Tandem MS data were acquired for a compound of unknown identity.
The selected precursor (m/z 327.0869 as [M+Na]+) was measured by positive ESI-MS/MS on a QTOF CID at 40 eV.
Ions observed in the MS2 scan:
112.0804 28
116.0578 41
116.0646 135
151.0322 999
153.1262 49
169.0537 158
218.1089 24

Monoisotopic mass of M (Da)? 304.0979
Report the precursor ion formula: C16H17ClN2NaO2+
Major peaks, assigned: 151.0322 C9H8Cl+; 116.0646 C9H8+
Assign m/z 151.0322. C9H8Cl+
What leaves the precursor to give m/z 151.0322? C7H9N2NaO2
What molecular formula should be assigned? C16H17ClN2O2
Degrees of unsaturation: 9
Identify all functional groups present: amide, benzene ring, aryl chloride
Q: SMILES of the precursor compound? CC(C)c1cc(C(=O)NC2CCc3cc(Cl)ccc32)no1
